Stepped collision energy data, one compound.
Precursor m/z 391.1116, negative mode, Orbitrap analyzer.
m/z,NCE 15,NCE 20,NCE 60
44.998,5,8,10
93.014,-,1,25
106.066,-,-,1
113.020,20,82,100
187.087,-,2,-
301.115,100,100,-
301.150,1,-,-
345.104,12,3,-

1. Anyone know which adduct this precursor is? [M+HCOO]-
2. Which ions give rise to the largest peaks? 345.104 C18H15F2N2O3-; 301.115 C17H15F2N2O-; 93.014 C6H2F-
3. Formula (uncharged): C18H16F2N2O3
4. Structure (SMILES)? Cc1ccc(N2CC(CNC(=O)c3c(F)cccc3F)OC2=O)cc1
